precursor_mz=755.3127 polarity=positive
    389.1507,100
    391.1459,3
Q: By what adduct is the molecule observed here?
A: [2M+Na]+
Q: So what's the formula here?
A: C18H26N2O4S
Q: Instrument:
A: Bruker timsTOF Pro 2
Q: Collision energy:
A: 60 eV
Q: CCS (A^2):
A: 270.0
